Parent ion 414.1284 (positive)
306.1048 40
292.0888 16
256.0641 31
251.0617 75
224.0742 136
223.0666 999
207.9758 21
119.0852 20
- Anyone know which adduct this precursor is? [M+H]+
- Which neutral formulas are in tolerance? C14H25F5NO3PS (-0.4 ppm), C21H20FN3O3S (+0.4 ppm), C16H21ClFN7OS (+2.5 ppm), C12H26ClF2N3O6S (+3.0 ppm); 91 CHNOPSFCl formulas within 5 ppm
- Best-fit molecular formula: C21H20FN3O3S
- Looking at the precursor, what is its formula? C21H21FN3O3S+
- Structure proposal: COC(=O)C(CCSC)NC(=O)c1cc(-c2ccccn2)nc2cc(F)ccc12
- Instrument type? Orbitrap ID-X
- Energy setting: NCE 60
